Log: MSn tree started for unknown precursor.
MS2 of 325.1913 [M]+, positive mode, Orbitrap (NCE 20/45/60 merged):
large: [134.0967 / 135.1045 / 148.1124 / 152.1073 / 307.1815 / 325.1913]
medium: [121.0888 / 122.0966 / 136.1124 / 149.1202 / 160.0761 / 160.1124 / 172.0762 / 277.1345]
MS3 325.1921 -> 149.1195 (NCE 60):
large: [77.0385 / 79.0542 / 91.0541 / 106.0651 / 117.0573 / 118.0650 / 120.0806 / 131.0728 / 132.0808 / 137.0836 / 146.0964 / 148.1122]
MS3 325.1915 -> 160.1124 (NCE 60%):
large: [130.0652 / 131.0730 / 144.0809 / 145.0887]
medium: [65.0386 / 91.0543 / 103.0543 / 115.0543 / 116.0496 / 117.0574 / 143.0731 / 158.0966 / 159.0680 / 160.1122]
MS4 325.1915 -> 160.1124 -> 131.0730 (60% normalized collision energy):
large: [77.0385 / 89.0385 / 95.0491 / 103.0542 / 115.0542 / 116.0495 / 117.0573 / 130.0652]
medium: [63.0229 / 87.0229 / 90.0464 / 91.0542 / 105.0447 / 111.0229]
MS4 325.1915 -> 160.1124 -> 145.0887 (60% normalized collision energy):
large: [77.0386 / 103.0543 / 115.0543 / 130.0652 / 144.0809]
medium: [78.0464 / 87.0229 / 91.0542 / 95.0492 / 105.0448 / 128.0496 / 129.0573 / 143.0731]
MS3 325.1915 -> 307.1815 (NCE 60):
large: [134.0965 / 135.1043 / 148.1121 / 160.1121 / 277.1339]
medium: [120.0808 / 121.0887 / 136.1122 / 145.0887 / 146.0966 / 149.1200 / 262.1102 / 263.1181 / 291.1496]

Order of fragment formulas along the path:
C20H25N2O2+ -(C10H10NO2)-> C10H15N+
C20H25N2O2+ -(C9H11NO2)-> C11H14N+ -(C2H5)-> C9H9N+
C20H25N2O2+ -(C9H11NO2)-> C11H14N+ -(CH3)-> C10H11N+
C20H25N2O2+ -(H2O)-> C20H23N2O+
Candidate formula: C20H25N2O2+
Q: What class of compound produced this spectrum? Alkaloids and derivatives > Macroline alkaloids
Translate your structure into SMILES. CC=C1C[N+]2(C)C3CC1C(CO)C2Cc1c3[nH]c2ccc(O)cc12
Compound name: Spegatrine
